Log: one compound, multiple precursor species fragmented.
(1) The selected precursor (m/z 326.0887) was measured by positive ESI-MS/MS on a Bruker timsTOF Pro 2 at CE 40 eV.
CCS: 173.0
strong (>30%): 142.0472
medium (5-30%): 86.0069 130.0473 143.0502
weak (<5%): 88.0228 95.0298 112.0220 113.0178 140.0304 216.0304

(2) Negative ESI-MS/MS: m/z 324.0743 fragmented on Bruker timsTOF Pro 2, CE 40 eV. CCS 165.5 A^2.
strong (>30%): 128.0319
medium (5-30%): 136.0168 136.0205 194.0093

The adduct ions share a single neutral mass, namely 325.0814 from 326.0887 as [M+H]+, 325.0816 from 324.0743 as [M-H]-.
Q: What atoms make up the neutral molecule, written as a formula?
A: C13H13F2N5OS
Q: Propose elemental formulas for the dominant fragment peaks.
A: from the [M+H]+ precursor, 142.0472 C7H6F2N+; 140.0304 C7H4F2N+; 130.0473 C6H6F2N+; 88.0228 C3H6NS+
Q: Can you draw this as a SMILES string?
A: O=C(CSCc1nnnn1C1CC1)Nc1ccc(F)cc1F
